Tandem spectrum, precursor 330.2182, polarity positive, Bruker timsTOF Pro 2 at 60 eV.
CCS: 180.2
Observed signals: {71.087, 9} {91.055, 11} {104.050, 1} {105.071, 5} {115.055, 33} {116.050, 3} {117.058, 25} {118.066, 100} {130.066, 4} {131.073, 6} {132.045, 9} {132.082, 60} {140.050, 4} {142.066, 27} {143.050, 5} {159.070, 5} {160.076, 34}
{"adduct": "[M+H]+", "formula": "C19H27N3O2", "smiles": "CC(C)C(C)N(C(=O)NCC1CC(=O)Nc2ccccc21)C1CC1"}
